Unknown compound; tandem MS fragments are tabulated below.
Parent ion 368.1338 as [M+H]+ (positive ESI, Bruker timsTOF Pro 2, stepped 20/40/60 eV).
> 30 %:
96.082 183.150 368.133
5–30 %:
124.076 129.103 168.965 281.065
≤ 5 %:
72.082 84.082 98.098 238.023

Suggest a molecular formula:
C17H26BrN3O
Molecular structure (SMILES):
CCCNC(=O)CN1CCC(NCc2cccc(Br)c2)CC1
